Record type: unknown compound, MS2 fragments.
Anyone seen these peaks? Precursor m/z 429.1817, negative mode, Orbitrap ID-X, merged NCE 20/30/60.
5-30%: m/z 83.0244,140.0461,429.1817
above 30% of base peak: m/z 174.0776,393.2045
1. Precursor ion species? [M+Cl]-
2. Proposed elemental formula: C21H26N6O2
3. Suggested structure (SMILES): CCCCOc1ccc(C(=O)NCCNc2cc(-n3ccnc3C)ncn2)cc1
